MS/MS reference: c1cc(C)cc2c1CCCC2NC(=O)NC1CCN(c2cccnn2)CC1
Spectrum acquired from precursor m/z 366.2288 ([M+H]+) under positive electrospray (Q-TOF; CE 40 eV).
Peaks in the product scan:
[
105.070[7] (C8H9+)
108.056[25] (C5H6N3+)
130.078[6] (C10H10+)
134.072[5] (C7H8N3+)
145.101[100] (C11H13+)
162.103[28] (C9H12N3+)
179.130[7] (C9H15N4+)
205.109[78] (C10H13N4O+)
]
CCS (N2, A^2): 189.2
